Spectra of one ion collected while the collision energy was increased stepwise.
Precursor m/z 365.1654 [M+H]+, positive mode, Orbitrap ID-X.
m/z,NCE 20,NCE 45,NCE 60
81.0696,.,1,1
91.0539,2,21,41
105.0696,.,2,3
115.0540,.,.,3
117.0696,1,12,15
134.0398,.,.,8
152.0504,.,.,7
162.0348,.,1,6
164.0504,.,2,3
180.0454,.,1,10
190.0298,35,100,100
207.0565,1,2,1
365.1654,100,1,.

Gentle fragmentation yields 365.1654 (C22H22FN2O2+) as the main ion, while stronger fragmentation makes 190.0298 (C10H5FNO2+) the main ion.
FRAGMENTS: 190.0298 C10H5FNO2+; 117.0696 C9H9+; 91.0539 C7H7+
FORMULA: C22H21FN2O2
SMILES: CC1C(Cc2ccccc2)CCN1C(=O)c1cc(F)c2[nH]c(=O)ccc2c1
